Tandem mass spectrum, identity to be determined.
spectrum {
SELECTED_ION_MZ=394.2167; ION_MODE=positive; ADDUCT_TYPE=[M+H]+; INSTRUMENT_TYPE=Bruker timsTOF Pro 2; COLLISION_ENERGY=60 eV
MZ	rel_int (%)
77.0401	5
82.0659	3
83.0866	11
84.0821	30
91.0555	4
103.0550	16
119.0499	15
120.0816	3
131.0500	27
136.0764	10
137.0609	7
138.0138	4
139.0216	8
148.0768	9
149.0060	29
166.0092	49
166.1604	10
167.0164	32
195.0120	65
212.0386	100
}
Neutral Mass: 393.2086
Fragments: 212.0386 C9H10NO3S+; 195.0120 C9H7O3S+; 167.0164 C8H7O2S+
Diagnostic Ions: 84.0821 = tetrahydropyridinium (piperidine type)
Formula: C20H31N3O3S
Groups: amide; tertiary amine; sulfonamide; benzene ring; piperidine
Smiles: Cc1cc(C(=O)NC2CCN(C3CCCCC3)CC2)cc(S(N)(=O)=O)c1C
